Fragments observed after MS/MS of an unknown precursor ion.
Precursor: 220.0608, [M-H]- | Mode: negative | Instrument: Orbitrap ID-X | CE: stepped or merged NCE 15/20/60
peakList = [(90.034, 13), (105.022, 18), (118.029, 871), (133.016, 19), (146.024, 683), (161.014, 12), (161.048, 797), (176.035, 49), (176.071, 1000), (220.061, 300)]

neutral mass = 221.0688
precursor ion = C11H10NO4-
fragments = 176.071 C10H10NO2-; 176.035 C9H6NO3-; 161.048 C9H7NO2-; 146.024 C8H4NO2-
neutral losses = CO2 (carbon dioxide) to 176.071
formula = C11H11NO4
rdbe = 7
groups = carboxylic acid; methoxy; benzene ring; indole
name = 5,7-dimethoxy-1H-indole-2-carboxylic Acid
smiles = COc1cc(OC)c2[nH]c(C(=O)O)cc2c1
